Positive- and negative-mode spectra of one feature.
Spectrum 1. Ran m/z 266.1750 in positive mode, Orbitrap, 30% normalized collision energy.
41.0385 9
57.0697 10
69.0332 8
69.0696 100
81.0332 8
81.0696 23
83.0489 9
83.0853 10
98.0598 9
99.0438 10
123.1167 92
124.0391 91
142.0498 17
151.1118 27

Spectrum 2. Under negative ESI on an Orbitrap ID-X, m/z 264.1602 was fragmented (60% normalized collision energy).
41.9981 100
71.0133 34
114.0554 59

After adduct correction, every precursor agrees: 265.1677 from 266.1750 as [M+H]+, 265.1675 from 264.1602 as [M-H]-.
Q: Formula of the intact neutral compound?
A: C15H23NO3
Q: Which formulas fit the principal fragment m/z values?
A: from the [M+H]+ precursor, 151.1118 C10H15O+; 124.0391 C6H6NO2+; 123.1167 C9H15+; 81.0696 C6H9+; 69.0696 C5H9+
Q: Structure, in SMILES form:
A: CC(C)=CC1C(C(=O)NC2CC(C(=O)O)C2)C1(C)C
Q: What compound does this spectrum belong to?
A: (1s,3s)-3-[2,2-dimethyl-3-(2-methylprop-1-en-1-yl)cyclopropaneamido]cyclobutane-1-carboxylic acid
